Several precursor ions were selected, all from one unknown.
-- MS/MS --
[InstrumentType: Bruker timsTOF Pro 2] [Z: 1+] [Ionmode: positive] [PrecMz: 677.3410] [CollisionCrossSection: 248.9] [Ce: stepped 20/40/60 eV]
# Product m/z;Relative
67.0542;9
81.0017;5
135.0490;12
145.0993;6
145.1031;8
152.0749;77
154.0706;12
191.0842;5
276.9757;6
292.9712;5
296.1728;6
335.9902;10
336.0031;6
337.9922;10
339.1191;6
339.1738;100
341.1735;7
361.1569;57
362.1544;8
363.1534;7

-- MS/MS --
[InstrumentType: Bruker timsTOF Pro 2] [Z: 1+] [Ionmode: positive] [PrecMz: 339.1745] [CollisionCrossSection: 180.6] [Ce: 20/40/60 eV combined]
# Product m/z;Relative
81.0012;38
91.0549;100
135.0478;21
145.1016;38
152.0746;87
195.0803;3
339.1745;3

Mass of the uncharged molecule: 338.1669 from 677.3410 as [2M+H]+, 338.1672 from 339.1745 as [M+H]+.
State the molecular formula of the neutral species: C17H26N2O3S. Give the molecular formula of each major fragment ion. from the [2M+H]+ precursor, 339.1738 C17H27N2O3S+; 152.0749 C5H14NO2S+; 145.0993 C11H13+; 135.0490 C5H11O2S+; 67.0542 C5H7+. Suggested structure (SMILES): CC(CCS(C)(=O)=O)NC(=O)NC(c1ccccc1)C1CCC1.
